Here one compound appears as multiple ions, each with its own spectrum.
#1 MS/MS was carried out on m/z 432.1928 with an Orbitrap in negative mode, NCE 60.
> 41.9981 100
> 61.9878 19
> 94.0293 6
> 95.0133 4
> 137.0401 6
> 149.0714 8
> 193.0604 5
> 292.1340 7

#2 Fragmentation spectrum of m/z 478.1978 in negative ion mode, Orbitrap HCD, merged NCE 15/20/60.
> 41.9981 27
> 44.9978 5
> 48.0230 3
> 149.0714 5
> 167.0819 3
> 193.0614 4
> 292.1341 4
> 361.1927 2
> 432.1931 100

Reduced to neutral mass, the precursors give 433.2001 from 432.1928 as [M-H]-, 433.1996 from 478.1978 as [M+HCOO]-.
1. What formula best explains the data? C25H27N3O4
2. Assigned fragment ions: from the [M-H]- precursor, 292.1340 C19H18NO2-, 149.0714 C8H9N2O-, 137.0401 C11H5-, 94.0293 C5H4NO-, 41.9981 CNO-
3. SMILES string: CC1Cc2cc(-c3ccc(CNC(=O)C4CCC5(CC4)NC(=O)NC5=O)cc3)ccc2O1
